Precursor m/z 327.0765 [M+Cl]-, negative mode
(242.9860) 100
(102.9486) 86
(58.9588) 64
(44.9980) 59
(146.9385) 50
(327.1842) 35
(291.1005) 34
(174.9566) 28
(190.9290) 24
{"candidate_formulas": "C7H14ClFN10 (-1.5 ppm), C12H21O6P (-1.6 ppm), C14H16N2O5 (+4.0 ppm); 19 CHNOPSFCl formulas within 5 ppm", "formula": "C14H16N2O5", "fragments": "291.1005 C14H15N2O5-; 44.9980 CHO2-", "smiles": "COc1ccc(NC(C)=O)c(NC(=O)C2CC2C(=O)O)c1", "instrument": "Orbitrap ID-X, MSn scans merged into one pseudo-MS2", "collision_energy": "stepped or merged NCE 20/30/40/60"}
